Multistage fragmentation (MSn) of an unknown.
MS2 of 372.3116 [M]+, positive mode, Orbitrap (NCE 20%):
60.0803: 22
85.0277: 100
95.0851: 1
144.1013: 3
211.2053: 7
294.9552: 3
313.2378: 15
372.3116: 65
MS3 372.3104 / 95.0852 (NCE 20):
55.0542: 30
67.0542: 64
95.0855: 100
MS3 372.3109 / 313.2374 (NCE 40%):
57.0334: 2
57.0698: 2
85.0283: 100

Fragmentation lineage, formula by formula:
C21H42NO4+, minus C14H31NO4 gives C7H11+
C21H42NO4+, minus C3H9N gives C18H33O4+
State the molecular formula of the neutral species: C21H42NO4+
What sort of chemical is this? Quaternary ammonium salts
State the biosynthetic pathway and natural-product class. Fatty acids; Fatty esters; Fatty acyl carnitines
Structure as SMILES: CCCCCCCCCCCCCC(=O)OC(CC(=O)O)C[N+](C)(C)C
Common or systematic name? Tetradecanoylcarnitine
